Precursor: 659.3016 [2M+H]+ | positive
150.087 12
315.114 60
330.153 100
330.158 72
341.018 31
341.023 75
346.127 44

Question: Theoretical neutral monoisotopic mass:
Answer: 329.1463
Question: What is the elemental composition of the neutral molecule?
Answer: C14H18F3N5O
Question: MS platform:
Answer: Bruker timsTOF Pro 2
Question: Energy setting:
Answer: 40 eV
Question: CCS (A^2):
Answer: 233.6
